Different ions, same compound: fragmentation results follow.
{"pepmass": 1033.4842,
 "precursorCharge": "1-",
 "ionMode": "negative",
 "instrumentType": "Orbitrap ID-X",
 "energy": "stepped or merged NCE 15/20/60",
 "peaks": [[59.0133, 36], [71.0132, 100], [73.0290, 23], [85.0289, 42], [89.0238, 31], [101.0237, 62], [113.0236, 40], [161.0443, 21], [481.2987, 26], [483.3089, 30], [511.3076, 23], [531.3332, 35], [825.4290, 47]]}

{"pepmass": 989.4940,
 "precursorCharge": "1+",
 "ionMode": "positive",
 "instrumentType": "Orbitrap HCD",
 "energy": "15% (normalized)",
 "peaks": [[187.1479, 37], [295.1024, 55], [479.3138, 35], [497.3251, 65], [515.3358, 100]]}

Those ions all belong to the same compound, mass 988.4860 from 1033.4842 as [M+HCOO]-; 988.4867 from 989.4940 as [M+H]+.
formula	C48H76O21
fragments	from the [M+HCOO]- precursor, 113.0236 C5H5O3-, 101.0237 C4H5O3-, 85.0289 C4H5O2-, 71.0132 C3H3O2-, 59.0133 C2H3O2-
np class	Terpenoids > Triterpenoids > Oleanane triterpenoids
smiles	COC(=O)C1(C)CCC2(C(=O)OC3OC(CO)C(O)C(O)C3O)CCC3(C)C(=CCC4C5(C)CC(O)C(OC6OCC(OC7OC(CO)C(O)C(O)C7O)C(O)C6O)C(C)(CO)C5CCC43C)C2C1
name	Esculentoside H
